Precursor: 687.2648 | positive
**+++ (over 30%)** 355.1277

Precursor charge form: [2M+Na]+
Give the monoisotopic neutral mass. 332.1372
Which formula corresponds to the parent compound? C17H20N2O5
functional_groups: carboxylic acid; amide; methoxy; benzene ring
SMILES: c1cc(OC)ccc1C(NC(=O)c1cc(C(C)(C)C)on1)C(=O)O
Instrument: Bruker timsTOF Pro 2
Collision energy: 20 eV
CCS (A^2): 275.5
